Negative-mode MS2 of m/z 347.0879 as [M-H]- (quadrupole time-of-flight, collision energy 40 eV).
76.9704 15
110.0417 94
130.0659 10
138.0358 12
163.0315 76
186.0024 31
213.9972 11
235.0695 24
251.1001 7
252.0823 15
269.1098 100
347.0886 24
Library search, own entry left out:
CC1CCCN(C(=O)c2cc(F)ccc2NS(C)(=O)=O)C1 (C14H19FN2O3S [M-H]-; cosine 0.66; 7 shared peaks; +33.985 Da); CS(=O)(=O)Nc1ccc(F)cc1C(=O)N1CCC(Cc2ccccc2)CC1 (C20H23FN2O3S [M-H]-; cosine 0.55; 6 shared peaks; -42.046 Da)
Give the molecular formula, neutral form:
C17H17FN2O3S
Fragment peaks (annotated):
269.1098 C16H14FN2O-; 163.0315 C8H4FN2O-; 110.0417 C6H5FN-
Does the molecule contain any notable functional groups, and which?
amide; aniline nitrogen; sulfonamide; benzene ring; aryl fluoride
Tentative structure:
CS(=O)(=O)Nc1ccc(F)cc1C(=O)N1CCc2ccccc2C1
